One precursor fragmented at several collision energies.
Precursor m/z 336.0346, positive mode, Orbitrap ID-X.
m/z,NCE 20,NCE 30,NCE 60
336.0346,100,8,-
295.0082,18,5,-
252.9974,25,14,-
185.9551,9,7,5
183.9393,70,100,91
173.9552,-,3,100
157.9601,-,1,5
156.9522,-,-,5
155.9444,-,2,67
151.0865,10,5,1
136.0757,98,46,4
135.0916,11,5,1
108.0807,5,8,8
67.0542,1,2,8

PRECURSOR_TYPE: [M+H]+
Annotate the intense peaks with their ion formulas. 252.9974 C10H10BrN2O+; 183.9393 C6H3BrNO+; 155.9444 C5H3BrN+; 151.0865 C8H11N2O+; 136.0757 C8H10NO+; 135.0916 C8H11N2+
Candidate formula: C14H14BrN3O2
Structure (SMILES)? Cc1cc(C2CCCN2C(=O)c2cncc(Br)c2)on1
Exam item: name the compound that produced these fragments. 3-bromo-5-[2-(3-methyl-1,2-oxazol-5-yl)pyrrolidine-1-carbonyl]pyridine
